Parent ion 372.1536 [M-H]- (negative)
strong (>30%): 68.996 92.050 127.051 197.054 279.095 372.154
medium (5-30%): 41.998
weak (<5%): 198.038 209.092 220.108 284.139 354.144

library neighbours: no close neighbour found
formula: C17H22F3N3O3
fragments: 127.051 C5H7N2O2-; 92.050 C6H6N-; 68.996 CF3-
smiles: CC(C)(NC(=O)C(F)(F)F)C(=O)N1CCC(O)(Cc2ccccn2)CC1
instrument: Orbitrap ID-X
collision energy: NCE 20/30/60 merged
